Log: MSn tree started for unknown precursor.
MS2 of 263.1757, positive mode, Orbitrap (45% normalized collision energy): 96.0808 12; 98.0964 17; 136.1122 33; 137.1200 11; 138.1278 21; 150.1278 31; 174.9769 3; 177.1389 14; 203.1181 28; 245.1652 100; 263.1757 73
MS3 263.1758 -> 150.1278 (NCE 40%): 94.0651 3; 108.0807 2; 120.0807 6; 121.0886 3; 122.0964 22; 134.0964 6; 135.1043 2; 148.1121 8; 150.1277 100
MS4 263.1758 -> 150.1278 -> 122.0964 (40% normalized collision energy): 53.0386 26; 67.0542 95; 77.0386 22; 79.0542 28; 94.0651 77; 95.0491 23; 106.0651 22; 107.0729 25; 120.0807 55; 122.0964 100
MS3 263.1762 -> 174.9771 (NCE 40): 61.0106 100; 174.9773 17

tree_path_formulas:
C15H23N2O2+ -(C5H7NO2)-> C10H16N+ -(C2H4)-> C8H12N+
{"adduct": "[M+H]+", "formula": "C15H22N2O2", "smiles": "O=C1C=CCC2C3CCC[N+]4([O-])CCCC(CN12)C34", "name": "Oxysophocarpine"}
